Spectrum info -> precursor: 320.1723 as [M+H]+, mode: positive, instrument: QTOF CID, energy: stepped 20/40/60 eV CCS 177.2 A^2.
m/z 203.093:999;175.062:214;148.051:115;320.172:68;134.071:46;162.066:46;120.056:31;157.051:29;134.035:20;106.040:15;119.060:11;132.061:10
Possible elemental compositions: C12H22FN5O4 (-1.8 ppm), C15H21N5O3 (+1.8 ppm), C14H26ClN3O3 (-3.9 ppm); 20 CHNOPSFCl formulas within 10 ppm
What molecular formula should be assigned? C15H21N5O3
Exercise: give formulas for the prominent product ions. 203.093 C10H11N4O+; 175.062 C8H7N4O+; 162.066 C8H8N3O+; 148.051 C7H6N3O+; 134.071 C7H8N3+
Q: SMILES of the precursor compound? CCn1cc(-c2nn(C)cc2C(=O)N(CCC)CC(=O)O)cn1
Proper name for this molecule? 2-(1-{1'-ethyl-1-methyl-1H,1'H-[3,4'-bipyrazol]-4-yl}-N-propylformamido)acetic acid
